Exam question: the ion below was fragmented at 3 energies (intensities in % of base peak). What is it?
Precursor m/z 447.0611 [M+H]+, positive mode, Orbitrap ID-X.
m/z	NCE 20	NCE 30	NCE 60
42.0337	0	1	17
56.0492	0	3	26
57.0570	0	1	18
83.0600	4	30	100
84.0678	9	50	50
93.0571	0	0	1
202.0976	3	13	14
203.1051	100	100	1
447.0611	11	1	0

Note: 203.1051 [C11H13N3O+] is the top peak at low CE, replaced by 83.0600 [C4H7N2+] once the energy is high.
Fragments	203.1051 C11H13N3O+; 202.0976 C11H12N3O+; 84.0678 C4H8N2+; 83.0600 C4H7N2+
Formula	C19H18N4O3S3
Name	N-(1,5-dimethyl-3-oxo-2-phenyl-2,3-dihydro-1H-pyrazol-4-yl)-2-(methylthio)-1,3-benzothiazole-6-sulfonamide
Smiles	CSc1nc2ccc(S(=O)(=O)Nc3c(C)n(C)n(-c4ccccc4)c3=O)cc2s1
